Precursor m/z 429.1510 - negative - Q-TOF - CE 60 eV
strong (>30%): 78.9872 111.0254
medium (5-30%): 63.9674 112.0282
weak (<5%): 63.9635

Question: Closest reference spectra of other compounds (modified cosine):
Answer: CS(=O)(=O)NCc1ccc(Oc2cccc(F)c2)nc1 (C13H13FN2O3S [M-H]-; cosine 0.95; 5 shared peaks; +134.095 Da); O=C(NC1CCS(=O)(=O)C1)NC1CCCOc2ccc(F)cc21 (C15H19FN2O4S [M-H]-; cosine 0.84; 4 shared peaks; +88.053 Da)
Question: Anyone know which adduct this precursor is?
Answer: [M+HCOO]-
Question: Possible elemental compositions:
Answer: C18H25FN2O4S (+2.3 ppm), C13H23F3N6O2S (-7.1 ppm), C15H21FN6O5 (-7.7 ppm); 111 CHNOPSFCl formulas within 10 ppm
Question: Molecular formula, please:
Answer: C18H25FN2O4S
Question: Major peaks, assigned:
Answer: 111.0254 C6H4FO-; 78.9872 CH3O2S-; 63.9635 O2S-
Question: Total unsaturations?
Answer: 7
Question: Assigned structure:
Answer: CS(=O)(=O)CC1(CNC(=O)N2CCC(Oc3ccc(F)cc3)CC2)CC1
